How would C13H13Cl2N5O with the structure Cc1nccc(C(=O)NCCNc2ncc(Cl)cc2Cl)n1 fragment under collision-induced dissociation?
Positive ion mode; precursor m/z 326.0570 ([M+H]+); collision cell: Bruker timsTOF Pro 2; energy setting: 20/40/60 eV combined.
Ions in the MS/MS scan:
93.0451  0.380 = C5H5N2+; 120.0563  0.273 = C6H6N3+; 145.9561  0.060 = C5H2Cl2N+; 153.0222  0.069 = C7H6ClN2+; 164.0825  1.000 = C8H10N3O+; 188.9989  0.582 = C7H7Cl2N2+; 308.0468  0.546 = C13H12Cl2N5+; 326.0575  0.426 = C13H14Cl2N5O+
